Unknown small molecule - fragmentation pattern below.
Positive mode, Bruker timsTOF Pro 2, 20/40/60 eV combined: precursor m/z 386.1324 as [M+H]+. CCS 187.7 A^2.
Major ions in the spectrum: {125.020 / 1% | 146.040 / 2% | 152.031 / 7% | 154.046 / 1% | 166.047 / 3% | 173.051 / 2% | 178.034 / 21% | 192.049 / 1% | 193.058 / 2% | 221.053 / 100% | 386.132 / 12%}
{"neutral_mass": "385.1238", "precursor_ion": "C20H18F2N3O3+", "fragments": "221.053 C11H7F2N2O+; 178.034 C9H4F2N2+", "formula": "C20H17F2N3O3", "rdbe": "13", "groups": "amide, methoxy, benzene ring, pyrazole, aryl fluoride", "smiles": "COc1ccc2c(c1)N(C(=O)c1cc(C)n(-c3ccc(F)cc3F)n1)CCO2"}
